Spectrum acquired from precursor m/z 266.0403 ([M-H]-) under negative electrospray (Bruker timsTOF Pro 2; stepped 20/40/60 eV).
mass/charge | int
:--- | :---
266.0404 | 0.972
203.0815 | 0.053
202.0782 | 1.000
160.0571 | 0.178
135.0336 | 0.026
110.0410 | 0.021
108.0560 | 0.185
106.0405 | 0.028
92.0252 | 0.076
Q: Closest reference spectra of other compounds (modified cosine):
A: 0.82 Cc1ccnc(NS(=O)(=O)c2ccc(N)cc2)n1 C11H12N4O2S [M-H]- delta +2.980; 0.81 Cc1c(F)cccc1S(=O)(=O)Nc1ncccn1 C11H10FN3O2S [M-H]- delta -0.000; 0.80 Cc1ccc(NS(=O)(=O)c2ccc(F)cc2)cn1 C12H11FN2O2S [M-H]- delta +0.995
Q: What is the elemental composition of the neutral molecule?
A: C11H10FN3O2S
Q: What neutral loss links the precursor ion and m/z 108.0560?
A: C6H3FO2S
Q: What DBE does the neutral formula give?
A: 8
Q: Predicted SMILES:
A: c1ccc(F)cc1S(=O)(=O)Nc1nccc(C)n1
